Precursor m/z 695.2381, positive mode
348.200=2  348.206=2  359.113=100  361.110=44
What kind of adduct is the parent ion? [2M+Na]+. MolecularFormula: C17H21ClN2O3. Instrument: Bruker timsTOF Pro 2. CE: 60 eV. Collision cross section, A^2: 253.9.
